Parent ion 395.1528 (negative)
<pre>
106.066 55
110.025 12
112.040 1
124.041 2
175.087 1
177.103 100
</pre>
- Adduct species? [M-H]-
- Candidate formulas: C21H21FN4O3 (+0.8 ppm), C11H27F3N6O2S2 (+3.0 ppm), C18H31ClFO4P (-8.0 ppm), C17H25N4O5P (+9.6 ppm); 122 CHNOPSFCl formulas within 10 ppm
- Elemental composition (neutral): C21H21FN4O3
- Key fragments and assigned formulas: 177.103 C10H13N2O-, 110.025 C5H4NO2-, 106.066 C7H8N-
- Unsaturation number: 13
- What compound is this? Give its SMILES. c1cc(-c2noc(CCC(=O)N(C)CC(=O)Nc3ccc(C)cc3)n2)ccc1F
- Which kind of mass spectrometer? Bruker timsTOF Pro 2
- CE: 40 eV
- Collision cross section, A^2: 199.6
